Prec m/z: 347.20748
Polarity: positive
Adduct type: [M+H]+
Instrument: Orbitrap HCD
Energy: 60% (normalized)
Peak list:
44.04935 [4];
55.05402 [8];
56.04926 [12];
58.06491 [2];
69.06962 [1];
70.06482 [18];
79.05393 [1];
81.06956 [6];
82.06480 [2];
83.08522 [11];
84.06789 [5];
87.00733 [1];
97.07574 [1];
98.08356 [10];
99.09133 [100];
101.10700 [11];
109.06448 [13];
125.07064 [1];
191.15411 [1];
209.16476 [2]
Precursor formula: C18H27N4O3+. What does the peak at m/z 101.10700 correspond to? C5H13N2+. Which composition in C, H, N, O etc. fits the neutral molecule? C18H26N4O3. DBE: 8. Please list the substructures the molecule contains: carboxylic acid; amide; tertiary amine; piperazine. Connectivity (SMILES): c1nccnc1CCN1CCN(C(=O)C(C(=O)O)C2CCCC2)CC1.
